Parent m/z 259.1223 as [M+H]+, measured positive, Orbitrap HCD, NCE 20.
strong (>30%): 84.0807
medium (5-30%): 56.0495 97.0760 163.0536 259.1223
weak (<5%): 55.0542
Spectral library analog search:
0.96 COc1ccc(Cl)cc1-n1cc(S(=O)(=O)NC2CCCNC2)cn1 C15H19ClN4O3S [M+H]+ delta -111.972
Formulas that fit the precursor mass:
C10H18N4O2S (-0.1 ppm), C8H12F2N8 (-1.1 ppm), C9H20ClFN2O3 (+1.5 ppm), C18H14N2 (-2.6 ppm); 8 CHNOPSFCl formulas within 5 ppm
Which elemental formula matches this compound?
C10H18N4O2S
Q: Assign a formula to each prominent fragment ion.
163.0536 C5H11N2O2S+; 97.0760 C5H9N2+; 84.0807 C5H10N+; 56.0495 C3H6N+
Suggested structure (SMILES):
Cc1c(S(=O)(=O)NC2CCNCC2)cnn1C
